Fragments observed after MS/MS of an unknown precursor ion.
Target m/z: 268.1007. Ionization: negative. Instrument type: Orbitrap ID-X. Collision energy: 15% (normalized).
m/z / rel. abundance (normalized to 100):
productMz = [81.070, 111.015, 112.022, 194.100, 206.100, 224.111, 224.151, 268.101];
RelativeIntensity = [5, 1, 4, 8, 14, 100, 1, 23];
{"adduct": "[M-H]-", "formula": "C13H19NO3S", "smiles": "s1ccc(CN2CCCCCC2CO)c1C(=O)O"}
